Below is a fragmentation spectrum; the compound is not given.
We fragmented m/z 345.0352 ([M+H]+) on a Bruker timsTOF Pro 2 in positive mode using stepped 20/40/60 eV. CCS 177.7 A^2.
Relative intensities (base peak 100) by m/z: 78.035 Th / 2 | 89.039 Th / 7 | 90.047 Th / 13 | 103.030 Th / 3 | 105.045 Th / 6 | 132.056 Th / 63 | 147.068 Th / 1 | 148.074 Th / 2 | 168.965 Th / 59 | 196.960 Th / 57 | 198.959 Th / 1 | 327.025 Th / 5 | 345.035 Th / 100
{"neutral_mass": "344.0273", "formula": "C15H13BrN4O", "smiles": "Cc1ccc(Br)cc1C(=O)NCc1nc2cccnc2[nH]1"}
